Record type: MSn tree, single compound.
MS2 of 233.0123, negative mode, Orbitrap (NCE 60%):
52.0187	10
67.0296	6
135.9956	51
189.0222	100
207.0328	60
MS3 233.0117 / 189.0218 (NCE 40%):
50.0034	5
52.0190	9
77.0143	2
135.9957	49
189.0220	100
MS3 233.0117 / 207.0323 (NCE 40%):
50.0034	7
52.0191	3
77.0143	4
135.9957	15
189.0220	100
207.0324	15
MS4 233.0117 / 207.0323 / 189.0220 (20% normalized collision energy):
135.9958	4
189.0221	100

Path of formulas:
C11H6ClN2O2-, minus CO2 gives C10H6ClN2-
Which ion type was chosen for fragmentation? [M-H]-. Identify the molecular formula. C11H7ClN2O2. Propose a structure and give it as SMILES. c1(Cl)ccccc1-c1ncc(C(=O)O)cn1. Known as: 2-(2-CHLOROPHENYL)PYRIMIDINE-5-CARBOXYLIC ACID.
